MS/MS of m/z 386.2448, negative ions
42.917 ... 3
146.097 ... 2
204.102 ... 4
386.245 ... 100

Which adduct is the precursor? [M-H]-
Best-fit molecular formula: C22H33N3O3
Predicted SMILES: c1ccccc1CN1C(=O)COC(C)C1C(=O)NC1CC(C)(C)NC(C)(C)C1
Instrument: Orbitrap ID-X
Collision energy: 20% (normalized)
